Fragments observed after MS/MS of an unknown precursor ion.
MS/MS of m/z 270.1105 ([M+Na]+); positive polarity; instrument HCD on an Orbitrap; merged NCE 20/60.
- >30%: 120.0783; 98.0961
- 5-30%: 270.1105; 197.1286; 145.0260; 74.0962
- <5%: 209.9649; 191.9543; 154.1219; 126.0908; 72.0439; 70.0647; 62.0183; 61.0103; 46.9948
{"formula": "C14H17NO3", "smiles": "CC1(C(=O)O)CCCCN1C(=O)c1ccccc1"}
